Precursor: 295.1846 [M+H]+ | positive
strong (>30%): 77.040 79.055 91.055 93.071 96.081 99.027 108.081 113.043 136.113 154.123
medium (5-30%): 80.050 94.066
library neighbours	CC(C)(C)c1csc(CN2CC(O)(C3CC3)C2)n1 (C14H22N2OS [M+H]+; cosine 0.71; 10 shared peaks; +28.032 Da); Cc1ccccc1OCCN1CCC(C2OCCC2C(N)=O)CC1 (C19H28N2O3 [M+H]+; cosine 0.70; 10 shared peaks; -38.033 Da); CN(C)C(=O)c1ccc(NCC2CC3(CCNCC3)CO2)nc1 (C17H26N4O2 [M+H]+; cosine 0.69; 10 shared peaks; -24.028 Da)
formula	C16H26N2OS
precursor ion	C16H27N2OS+
fragments	154.123 C9H16NO+; 108.081 C7H10N+; 91.055 C7H7+
name	5-[(4-tert-butyl-1,3-thiazol-2-yl)methyl]-5-azaspiro[3.5]nonan-8-ol
smiles	C(c1nc(C(C)(C)C)cs1)N1CCC(O)CC12CCC2
instrument	Bruker timsTOF Pro 2
collision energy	60 eV
ccs	171.8
